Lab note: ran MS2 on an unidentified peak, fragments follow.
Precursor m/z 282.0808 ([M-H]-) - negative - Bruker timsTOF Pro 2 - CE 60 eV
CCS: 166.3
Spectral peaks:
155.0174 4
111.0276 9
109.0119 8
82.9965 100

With [M-H]- as the ion type, we get M = 282.0808 + 1.0073 = 283.0881.
Of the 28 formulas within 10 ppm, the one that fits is C13H17NO4S (+0.9 ppm, RDBE 6).
Fragment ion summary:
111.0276 C6H7S-, loss of C7H9NO4
109.0119 C6H5S-, loss of C7H11NO4
82.9965 C4H3S-, loss of C9H13NO4
Compound: O=C(O)CC1CN(C(=O)CCc2cccs2)CCO1; Formula: C13H17NO4S
